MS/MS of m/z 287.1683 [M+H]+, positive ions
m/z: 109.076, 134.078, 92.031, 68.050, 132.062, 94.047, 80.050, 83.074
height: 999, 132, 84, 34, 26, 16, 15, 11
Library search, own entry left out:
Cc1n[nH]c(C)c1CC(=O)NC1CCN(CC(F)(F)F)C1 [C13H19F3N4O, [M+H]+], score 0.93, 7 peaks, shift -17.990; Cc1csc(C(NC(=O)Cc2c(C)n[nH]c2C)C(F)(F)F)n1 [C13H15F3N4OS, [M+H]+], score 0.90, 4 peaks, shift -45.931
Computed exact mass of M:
286.1605
Possible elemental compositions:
C13H20F2N4O (+1.8 ppm), C10H21F3N4O2 (-2.2 ppm), C11H25F2N2O2P (-4.0 ppm), C12H25ClF2N2O (-4.6 ppm), C12H24F2O5 (+6.4 ppm); 11 CHNOPSFCl formulas within 10 ppm
Which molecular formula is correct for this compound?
C13H20F2N4O
Anyone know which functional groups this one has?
amide, tertiary amine, pyrrolidine, pyrazole
Name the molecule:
N-[1-(2,2-difluoroethyl)pyrrolidin-3-yl]-2-(3,5-dimethyl-1H-pyrazol-4-yl)acetamide
Propose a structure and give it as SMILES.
Cc1n[nH]c(C)c1CC(=O)NC1CCN(CC(F)F)C1
Instrument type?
Bruker timsTOF Pro 2
CE:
60 eV
CCS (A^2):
166.6
